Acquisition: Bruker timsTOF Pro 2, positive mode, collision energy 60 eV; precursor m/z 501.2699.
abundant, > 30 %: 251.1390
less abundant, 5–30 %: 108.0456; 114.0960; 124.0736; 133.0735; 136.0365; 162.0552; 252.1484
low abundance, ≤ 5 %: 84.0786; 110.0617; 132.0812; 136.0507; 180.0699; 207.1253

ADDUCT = [2M+H]+
NEUTRAL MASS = 250.1317
FORMULA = C13H18N2O3
PRECURSOR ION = C26H37N4O6+
SMILES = Cn1ccc(C(=O)N2CCOC(C)(C)C2)cc1=O
NAME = 4-(2,2-dimethylmorpholine-4-carbonyl)-1-methyl-1,2-dihydropyridin-2-one
